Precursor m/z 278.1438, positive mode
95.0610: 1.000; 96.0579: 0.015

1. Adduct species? [M+H]+
2. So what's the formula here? C13H19N5S
3. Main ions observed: 95.0610 C5H7N2+
4. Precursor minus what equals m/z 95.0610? C8H13N3S
5. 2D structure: CC1CN(Cc2cnn(C)c2)CCN1c1nccs1
6. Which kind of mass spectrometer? Bruker timsTOF Pro 2
7. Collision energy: 40 eV
8. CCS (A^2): 161.5
